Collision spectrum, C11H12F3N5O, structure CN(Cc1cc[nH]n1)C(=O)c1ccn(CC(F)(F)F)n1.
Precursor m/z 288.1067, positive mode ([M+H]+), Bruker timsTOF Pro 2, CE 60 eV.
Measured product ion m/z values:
• 177.0274 — 100
• 81.0453 — 28
• 83.0109 — 11
• 157.0213 — 10
• 108.0323 — 7
• 127.0307 — 6
• 79.0296 — 2
• 80.0373 — 2
